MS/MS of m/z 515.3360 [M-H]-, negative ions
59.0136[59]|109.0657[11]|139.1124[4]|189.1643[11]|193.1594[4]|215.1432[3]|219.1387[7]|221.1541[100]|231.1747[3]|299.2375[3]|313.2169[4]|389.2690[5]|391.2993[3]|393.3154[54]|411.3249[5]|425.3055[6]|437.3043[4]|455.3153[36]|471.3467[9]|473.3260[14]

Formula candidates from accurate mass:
C28H40N10 (-0.9 ppm), C19H46ClFN10O3 (+1.1 ppm), C31H48O6 (-3.5 ppm), C30H48F4S (+3.9 ppm); 52 CHNOPSFCl formulas within 5 ppm
Formula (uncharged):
C31H48O6
Which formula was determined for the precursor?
C31H47O6-
Fragment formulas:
473.3260 C29H45O5-; 455.3153 C29H43O4-; 393.3154 C28H41O-; 221.1541 C14H21O2-; 59.0136 C2H3O2-
Marker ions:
59.0136 = acetate or sugar cross-ring ion
State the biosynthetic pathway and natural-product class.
Terpenoids / Triterpenoids
Substructures:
carboxylic acid; ester; alcohol; steroid-type tetracycle; prenyl
SMILES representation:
CC12CC(OC(C)=O)C(=C(CCC=C(C)C)C(=O)O)C1CC(O)C1C3(C)CCC(O)C(C)C3CCC12C
Compound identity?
fusidic acid
Which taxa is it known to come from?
Escherichia coli
Which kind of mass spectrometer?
Orbitrap ID-X
Energy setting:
30% (normalized)
